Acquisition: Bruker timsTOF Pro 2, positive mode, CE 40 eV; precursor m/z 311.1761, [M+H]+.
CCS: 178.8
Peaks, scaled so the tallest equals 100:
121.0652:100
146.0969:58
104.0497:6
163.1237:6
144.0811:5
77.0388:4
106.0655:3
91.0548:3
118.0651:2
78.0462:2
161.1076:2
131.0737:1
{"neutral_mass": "310.1681", "fragments": "163.1237 C10H15N2+, 146.0969 C10H12N+, 144.0811 C10H10N+, 121.0652 C8H9O+, 104.0497 C7H6N+", "formula": "C19H22N2O2", "groups": "amide; methoxy; aniline nitrogen; benzene ring; pyrrolidine", "smiles": "COc1ccc(CC(=O)NC2CCN(c3ccccc3)C2)cc1", "name": "2-(4-methoxyphenyl)-N-(1-phenylpyrrolidin-3-yl)acetamide"}
